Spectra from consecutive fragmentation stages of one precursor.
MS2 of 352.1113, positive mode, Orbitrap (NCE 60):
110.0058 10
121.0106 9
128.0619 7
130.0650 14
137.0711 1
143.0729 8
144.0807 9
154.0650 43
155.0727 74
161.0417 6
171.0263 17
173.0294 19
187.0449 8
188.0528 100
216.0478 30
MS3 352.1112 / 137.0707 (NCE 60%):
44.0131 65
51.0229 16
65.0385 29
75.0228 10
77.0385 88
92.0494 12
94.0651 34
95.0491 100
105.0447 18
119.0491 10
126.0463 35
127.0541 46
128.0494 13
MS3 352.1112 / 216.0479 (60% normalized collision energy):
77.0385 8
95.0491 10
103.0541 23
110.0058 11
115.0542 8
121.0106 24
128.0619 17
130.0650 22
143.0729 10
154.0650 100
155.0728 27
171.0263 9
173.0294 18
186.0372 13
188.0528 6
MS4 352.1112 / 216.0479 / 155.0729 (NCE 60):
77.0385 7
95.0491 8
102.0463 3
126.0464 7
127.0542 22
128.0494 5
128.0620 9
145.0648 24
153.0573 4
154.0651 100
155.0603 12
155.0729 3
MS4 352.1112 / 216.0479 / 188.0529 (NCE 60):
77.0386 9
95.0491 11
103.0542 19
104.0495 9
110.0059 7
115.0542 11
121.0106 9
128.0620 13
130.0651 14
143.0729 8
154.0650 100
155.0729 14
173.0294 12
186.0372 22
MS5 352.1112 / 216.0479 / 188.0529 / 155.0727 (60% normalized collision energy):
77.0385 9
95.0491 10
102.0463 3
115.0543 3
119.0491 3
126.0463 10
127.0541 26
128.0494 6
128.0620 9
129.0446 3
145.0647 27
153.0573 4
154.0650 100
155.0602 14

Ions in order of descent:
C19H18N3O2S+, minus C12H9NOS gives C7H9N2O+
C19H18N3O2S+, minus C7H8N2O gives C12H10NOS+, minus CO gives C11H10NS+, minus HS gives C11H9N+
{"adduct": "[M+H]+", "formula": "C19H17N3O2S", "smiles": "NC(=O)c1cccc(NC(=O)c2c(-n3cccc3)sc3c2CCC3)c1"}
